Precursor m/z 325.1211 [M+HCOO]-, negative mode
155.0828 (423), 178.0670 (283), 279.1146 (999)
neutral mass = 280.1223
formula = C14H17FN2O3
smiles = CC(O)CNC(=O)NC(C)c1cc2cccc(F)c2o1
name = 1-[1-(7-fluoro-1-benzofuran-2-yl)ethyl]-3-[(2R)-2-hydroxypropyl]urea
instrument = Bruker timsTOF Pro 2
collision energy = 20 eV
ccs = 188.8
